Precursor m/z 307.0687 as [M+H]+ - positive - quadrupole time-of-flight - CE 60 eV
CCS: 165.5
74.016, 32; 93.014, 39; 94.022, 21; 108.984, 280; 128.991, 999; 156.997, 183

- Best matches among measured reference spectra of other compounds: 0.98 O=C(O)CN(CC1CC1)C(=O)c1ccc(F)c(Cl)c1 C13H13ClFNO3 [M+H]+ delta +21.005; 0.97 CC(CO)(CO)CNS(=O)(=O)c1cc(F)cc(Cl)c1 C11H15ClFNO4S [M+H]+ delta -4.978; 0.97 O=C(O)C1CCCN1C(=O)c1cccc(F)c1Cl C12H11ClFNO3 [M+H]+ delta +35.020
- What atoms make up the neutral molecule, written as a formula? C12H16ClFN2O2S
- What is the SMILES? C1(NC)CCCN(S(=O)(=O)c2ccc(F)c(Cl)c2)C1
